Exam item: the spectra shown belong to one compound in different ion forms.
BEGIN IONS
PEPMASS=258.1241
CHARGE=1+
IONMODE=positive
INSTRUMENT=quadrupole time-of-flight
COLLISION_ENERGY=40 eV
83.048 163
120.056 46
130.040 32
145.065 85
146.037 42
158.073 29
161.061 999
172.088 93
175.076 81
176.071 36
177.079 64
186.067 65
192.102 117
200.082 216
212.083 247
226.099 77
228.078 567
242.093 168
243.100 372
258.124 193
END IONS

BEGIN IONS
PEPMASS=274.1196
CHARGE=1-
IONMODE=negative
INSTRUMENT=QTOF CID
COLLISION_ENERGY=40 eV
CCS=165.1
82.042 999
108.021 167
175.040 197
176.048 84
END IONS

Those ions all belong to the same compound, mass 275.1274 from 258.1241 as [M+H-H2O]+, 275.1269 from 274.1196 as [M-H]-.
State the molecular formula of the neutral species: C14H17N3O3. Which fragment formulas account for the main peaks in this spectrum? from the [M-H]- precursor, 175.040 C10H7O3-; 108.021 C4H2N3O-; 82.042 C3H4N3-. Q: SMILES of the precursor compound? c1c[nH]nc1NC(=O)CCc1cc(OC)cc(OC)c1.
